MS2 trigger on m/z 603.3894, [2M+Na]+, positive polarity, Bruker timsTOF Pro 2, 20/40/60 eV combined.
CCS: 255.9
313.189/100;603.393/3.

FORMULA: C17H26N2O2
FRAGMENTS: 313.189 C17H26N2NaO2+
